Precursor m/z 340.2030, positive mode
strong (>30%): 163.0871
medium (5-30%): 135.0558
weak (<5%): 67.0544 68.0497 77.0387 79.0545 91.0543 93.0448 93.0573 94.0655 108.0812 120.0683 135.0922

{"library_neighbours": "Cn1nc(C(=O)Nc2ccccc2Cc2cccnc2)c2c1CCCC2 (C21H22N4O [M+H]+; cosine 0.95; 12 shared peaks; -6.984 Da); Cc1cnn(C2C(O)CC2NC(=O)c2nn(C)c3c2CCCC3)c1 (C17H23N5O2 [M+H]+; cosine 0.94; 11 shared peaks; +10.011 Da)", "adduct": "[M+H]+", "neutral_mass": "339.1947", "candidate_formulas": "C17H26FN3O3 (-0.3 ppm), C15H28F3N3S (+0.4 ppm), C20H25N3O2 (+3.1 ppm), C15H26ClN7 (+5.6 ppm), C17H29N3O2S (-6.9 ppm); 27 CHNOPSFCl formulas within 10 ppm", "formula": "C20H25N3O2", "smiles": "Cn1nc(C(=O)N2CCOC(Cc3ccccc3)C2)c2c1CCCC2", "instrument": "Bruker timsTOF Pro 2", "collision_energy": "60 eV", "ccs": "177.0"}
